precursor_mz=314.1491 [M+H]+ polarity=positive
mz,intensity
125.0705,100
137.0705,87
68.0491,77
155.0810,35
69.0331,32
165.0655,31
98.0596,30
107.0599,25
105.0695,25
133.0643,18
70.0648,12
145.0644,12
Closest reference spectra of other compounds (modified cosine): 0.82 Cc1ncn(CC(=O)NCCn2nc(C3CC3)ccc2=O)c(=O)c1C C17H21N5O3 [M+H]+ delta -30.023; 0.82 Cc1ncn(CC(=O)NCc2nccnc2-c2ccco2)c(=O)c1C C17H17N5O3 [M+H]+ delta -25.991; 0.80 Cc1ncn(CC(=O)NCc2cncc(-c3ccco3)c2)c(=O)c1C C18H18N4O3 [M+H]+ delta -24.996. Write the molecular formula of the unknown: C17H19N3O3. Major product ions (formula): 165.0655 C8H9N2O2+; 137.0705 C7H9N2O+; 125.0705 C6H9N2O+; 107.0599 C6H7N2+; 105.0695 C8H9+; 98.0596 C5H8NO+; 69.0331 C4H5O+; 68.0491 C4H6N+. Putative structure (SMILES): Cc1ncn(CC(=O)NCC2COc3ccccc32)c(=O)c1C. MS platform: Orbitrap ID-X. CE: NCE 60.
